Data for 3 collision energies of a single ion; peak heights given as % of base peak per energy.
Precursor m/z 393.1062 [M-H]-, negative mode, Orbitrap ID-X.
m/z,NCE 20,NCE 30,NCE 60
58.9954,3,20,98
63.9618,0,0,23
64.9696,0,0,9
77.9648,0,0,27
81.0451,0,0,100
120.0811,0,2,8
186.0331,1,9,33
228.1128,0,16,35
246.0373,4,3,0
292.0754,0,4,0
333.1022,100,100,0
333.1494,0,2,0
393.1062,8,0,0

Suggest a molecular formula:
C17H22N4O3S2
Can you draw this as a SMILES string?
Cc1cc(C)cc(NC(=O)c2cn(C)nc2S(=O)(=O)N2CCSCC2)c1
Name:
N-(3,5-DIMETHYLPHENYL)-1-METHYL-3-(THIOMORPHOLINE-4-SULFONYL)-1H-PYRAZOLE-4-CARBOXAMIDE
